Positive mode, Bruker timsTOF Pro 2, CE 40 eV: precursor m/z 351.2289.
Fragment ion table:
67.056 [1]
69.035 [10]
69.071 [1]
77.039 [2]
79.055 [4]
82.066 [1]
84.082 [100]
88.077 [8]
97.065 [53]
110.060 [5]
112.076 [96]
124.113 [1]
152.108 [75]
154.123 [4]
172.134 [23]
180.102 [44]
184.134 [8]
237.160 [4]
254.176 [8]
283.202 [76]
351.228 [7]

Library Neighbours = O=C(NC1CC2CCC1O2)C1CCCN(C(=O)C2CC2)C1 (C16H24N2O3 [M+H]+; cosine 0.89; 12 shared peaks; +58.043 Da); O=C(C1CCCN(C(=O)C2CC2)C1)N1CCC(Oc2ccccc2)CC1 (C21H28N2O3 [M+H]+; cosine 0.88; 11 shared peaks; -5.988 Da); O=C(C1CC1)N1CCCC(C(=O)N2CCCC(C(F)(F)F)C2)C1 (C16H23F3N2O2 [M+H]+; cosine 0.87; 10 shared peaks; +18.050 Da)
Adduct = [M+H]+
Neutral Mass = 350.2206
Formula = C19H30N2O4
Fragments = 283.202 C15H27N2O3+, 180.102 C10H14NO2+, 172.134 C9H18NO2+, 152.108 C9H14NO+, 112.076 C6H10NO+, 97.065 C6H9O+, 84.082 C5H10N+, 69.035 C4H5O+
Smiles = CC1CN(C(=O)C2CCCN(C(=O)C3CC3)C2)CC2(CCCOC2)O1
Name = 4-(1-cyclopropanecarbonylpiperidine-3-carbonyl)-2-methyl-1,8-dioxa-4-azaspiro[5.5]undecane
